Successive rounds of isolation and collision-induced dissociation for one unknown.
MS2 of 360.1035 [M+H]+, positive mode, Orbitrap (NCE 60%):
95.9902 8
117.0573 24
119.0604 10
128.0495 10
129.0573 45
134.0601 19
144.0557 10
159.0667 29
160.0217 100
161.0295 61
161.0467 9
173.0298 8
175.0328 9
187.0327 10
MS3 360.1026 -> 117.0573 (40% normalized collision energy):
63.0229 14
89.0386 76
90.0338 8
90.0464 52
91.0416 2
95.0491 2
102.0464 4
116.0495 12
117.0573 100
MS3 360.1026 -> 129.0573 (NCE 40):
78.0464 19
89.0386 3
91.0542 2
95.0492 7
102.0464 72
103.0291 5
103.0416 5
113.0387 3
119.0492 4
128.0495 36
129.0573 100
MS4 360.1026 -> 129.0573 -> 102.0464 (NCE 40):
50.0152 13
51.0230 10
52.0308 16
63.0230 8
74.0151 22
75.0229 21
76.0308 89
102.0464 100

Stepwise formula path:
C18H14N7S+ -(C9H7N6S)-> C9H7N+ -(CHN)-> C8H6+
Question: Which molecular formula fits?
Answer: C18H13N7S
Question: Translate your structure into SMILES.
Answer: Cn1cc(-c2ccc3nnc(Sc4ccc5ncccc5c4)n3n2)cn1
